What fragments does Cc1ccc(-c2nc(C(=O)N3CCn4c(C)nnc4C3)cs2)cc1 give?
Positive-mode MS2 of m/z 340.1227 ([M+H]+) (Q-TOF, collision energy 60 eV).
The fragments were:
- major [over 30%]: 130.066 / 159.014 [C9H5NS+] / 174.038 [C10H8NS+] / 202.033 [C11H8NOS+]
- moderate [5 to 30%]: 91.055 [C7H7+] / 103.055 / 117.058 / 123.027 / 135.027 / 140.050 / 141.057 / 142.066 / 147.027 / 172.023 [C10H6NS+] / 173.030 [C10H7NS+]
- minor [up to 5%]: 77.040 / 116.051 / 123.067 [C5H7N4+] / 137.082 [C6H9N4+] / 138.091
